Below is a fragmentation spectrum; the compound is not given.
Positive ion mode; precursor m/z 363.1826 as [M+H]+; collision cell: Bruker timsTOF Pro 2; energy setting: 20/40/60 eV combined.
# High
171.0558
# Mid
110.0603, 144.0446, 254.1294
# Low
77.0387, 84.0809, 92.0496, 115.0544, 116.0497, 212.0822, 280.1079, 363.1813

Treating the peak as [M+H]+ leaves a neutral of 363.1826 - 1.0073 = 362.1753 Da.
Accurate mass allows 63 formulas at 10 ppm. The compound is C21H22N4O2 (+2.9 ppm, 13 rings plus double bonds).
Here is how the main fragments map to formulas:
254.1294 C15H16N3O+, loss of C6H7NO
212.0822 C12H10N3O+, loss of C9H13NO
171.0558 C10H7N2O+, loss of C11H16N2O
144.0446 C9H6NO+, loss of C12H17N3O
116.0497 C8H6N+, loss of C13H17N3O2
110.0603 C6H8NO+, loss of C15H15N3O
So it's c1cc(C)cnc1OC1CCN(C(=O)c2c[nH]nc2-c2ccccc2)CC1, which fits C21H22N4O2.
